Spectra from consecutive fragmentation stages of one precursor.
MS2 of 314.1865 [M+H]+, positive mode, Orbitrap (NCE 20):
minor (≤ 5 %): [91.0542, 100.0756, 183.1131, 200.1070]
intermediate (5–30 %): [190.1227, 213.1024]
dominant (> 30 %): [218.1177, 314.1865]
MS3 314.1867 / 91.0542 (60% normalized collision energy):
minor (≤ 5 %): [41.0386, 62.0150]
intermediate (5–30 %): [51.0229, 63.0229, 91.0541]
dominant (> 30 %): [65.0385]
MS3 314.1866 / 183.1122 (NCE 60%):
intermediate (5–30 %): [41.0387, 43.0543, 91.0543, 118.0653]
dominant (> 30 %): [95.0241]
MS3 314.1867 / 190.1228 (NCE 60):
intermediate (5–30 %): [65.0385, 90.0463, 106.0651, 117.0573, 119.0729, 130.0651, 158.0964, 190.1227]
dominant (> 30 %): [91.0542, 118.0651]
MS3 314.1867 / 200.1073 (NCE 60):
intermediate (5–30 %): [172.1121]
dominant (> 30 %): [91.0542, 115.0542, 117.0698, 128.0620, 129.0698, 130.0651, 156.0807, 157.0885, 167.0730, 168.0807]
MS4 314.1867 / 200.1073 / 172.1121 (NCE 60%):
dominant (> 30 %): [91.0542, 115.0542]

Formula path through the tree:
C18H24N3O2+, minus C11H17N3O2 gives C7H7+
C18H24N3O2+, minus C6H8N2O gives C12H16NO+
C18H24N3O2+, minus C5H10N2O gives C13H14NO+, minus CO gives C12H14N+
Top-ranked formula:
C18H23N3O2
What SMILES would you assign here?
Cc1cc(C)n(Cc2ccc(C(=O)N3CCC(CO)C3)cc2)n1
